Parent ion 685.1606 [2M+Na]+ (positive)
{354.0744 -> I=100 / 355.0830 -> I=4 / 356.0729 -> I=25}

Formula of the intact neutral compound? C14H19Cl2N3O2
What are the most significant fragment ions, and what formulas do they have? 354.0744 C14H19Cl2N3NaO2+
Instrument: Bruker timsTOF Pro 2
Energy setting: stepped 20/40/60 eV
CCS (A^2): 240.9
